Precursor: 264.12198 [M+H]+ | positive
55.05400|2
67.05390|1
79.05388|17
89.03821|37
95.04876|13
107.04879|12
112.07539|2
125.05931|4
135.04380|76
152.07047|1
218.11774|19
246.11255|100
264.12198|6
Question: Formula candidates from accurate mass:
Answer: C8H18N5O3P (-0.1 ppm), C7H14FN7O3 (+1.9 ppm), C5H16F3N7S (+2.7 ppm), C14H17NO4 (-4.0 ppm); 8 CHNOPSFCl formulas within 5 ppm
Question: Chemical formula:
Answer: C14H17NO4
Question: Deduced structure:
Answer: O=C(NCC1(C(=O)O)CCC1)c1ccc(CO)cc1
Question: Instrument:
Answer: Orbitrap ID-X
Question: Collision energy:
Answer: merged NCE 15/20/60
